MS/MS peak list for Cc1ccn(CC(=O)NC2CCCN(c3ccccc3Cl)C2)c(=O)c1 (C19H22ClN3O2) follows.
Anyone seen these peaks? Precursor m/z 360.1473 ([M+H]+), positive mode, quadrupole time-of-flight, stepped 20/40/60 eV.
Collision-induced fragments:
strong (>30%): 94.066 [C6H8N+] 122.060 [C7H8NO+] 150.056 [C8H8NO2+]
medium (5-30%): 92.050 [C6H6N+] 194.074 [C11H13ClN+]
weak (<5%): 138.011 [C7H5ClN+] 211.100 [C11H16ClN2+] 360.148 [C19H23ClN3O2+]
Ion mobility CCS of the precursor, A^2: 183.3
